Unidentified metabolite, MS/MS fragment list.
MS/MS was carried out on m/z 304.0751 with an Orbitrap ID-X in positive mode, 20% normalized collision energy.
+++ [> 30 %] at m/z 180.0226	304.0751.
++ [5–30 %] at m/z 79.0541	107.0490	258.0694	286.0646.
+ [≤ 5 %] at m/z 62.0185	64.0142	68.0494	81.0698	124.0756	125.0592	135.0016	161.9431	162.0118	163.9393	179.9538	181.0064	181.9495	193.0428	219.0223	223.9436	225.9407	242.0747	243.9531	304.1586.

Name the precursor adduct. [M+H]+. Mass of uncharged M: 303.0678. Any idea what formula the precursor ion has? C14H14N3O3S+. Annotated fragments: 286.0646 C14H12N3O2S+, 258.0694 C13H12N3OS+, 180.0226 C7H6N3OS+, 107.0490 C7H7O+, 79.0541 C6H7+. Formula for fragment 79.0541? C6H7+. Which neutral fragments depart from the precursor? H2O (water) to 286.0646, CH2O2 (formic acid (or H2O + CO)) to 258.0694. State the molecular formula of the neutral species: C14H13N3O3S. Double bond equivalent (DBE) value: 10. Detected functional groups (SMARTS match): carboxylic acid, amide, pyrrolidine, thiophene, pyrimidine. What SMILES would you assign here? O=C(O)C1CC2CCC1N2C(=O)c1ncnc2ccsc12.
